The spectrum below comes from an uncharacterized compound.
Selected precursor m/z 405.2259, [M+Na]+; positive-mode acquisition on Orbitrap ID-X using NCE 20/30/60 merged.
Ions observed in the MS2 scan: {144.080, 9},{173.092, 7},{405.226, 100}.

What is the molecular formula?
C22H30N4O2
Which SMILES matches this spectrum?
COc1ccccc1C1(C(=O)NCc2nnc3n2CCCCC3)CCCCC1
Any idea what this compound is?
1-(2-methoxyphenyl)-N-({5H,6H,7H,8H,9H-[1,2,4]triazolo[4,3-a]azepin-3-yl}methyl)cyclohexane-1-carboxamide
